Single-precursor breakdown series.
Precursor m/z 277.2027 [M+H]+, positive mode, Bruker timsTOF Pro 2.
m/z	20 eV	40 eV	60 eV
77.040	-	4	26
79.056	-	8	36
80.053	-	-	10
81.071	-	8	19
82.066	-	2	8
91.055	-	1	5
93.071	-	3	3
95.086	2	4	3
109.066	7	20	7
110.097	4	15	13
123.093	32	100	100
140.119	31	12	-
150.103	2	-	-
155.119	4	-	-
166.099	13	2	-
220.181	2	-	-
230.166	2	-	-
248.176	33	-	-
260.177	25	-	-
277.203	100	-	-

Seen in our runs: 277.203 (C15H25N4O+) tops the low-energy scan, 123.093 (C7H11N2+) tops the high-energy scan.
Formula	C15H24N4O
Smiles	Cc1cc(CCNC(=O)C2NCC23CCCC3)nn1C
